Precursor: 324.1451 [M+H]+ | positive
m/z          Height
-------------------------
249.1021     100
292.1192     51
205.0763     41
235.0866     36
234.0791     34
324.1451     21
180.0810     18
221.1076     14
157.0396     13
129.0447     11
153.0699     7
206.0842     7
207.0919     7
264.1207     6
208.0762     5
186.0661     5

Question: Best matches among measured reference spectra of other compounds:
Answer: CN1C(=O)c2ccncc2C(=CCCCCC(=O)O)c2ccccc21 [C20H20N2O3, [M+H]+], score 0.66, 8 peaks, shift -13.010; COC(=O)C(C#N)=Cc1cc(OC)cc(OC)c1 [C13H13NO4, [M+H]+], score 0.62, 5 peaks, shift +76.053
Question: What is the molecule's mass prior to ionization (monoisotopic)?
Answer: 323.1382
Question: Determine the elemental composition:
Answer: C17H17N5O2
Question: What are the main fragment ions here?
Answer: 292.1192 C16H14N5O+; 208.0762 C14H10NO+; 180.0810 C13H10N+
Question: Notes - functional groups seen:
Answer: amide; methoxy; benzene ring
Question: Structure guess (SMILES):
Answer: c1cccc(C(OC)C(=O)Nc2cccc(-c3nnnn3C)c2)c1
Question: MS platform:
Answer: Orbitrap ID-X
Question: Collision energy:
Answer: stepped or merged NCE 15/20/60
